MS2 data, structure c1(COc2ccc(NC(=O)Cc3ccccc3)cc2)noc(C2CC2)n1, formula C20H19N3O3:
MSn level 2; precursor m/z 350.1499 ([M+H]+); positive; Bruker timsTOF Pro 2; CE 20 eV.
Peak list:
Minor, 0-5% at m/z 241.098, 165.067.
Moderate, 5-30% at m/z 350.151 [C20H20N3O3+], 164.083 [C8H10N3O+], 232.109 [C12H14N3O2+], 147.056 [C8H7N2O+].
Major, 30-100% at m/z 282.124 [C16H16N3O2+].
CCS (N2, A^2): 193.4
